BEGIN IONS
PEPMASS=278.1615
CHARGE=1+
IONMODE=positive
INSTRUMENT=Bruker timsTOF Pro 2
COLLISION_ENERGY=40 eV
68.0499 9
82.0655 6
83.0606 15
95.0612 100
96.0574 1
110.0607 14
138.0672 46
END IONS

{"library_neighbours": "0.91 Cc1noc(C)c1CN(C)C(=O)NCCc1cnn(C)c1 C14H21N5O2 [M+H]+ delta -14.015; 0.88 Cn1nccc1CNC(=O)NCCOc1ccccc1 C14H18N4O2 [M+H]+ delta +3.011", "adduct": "[M+H]+", "neutral_mass": "277.1539", "candidate_formulas": "C13H19N5O2 (+1.3 ppm), C10H20FN5O3 (-2.9 ppm), C12H24ClN3O2 (-5.3 ppm), C12H23NO6 (+6.1 ppm); 8 CHNOPSFCl formulas within 10 ppm", "formula": "C13H19N5O2", "precursor_ion": "C13H20N5O2+", "smiles": "c1(C)onc(C)c1CN(C)C(=O)NCc1cnn(C)c1"}
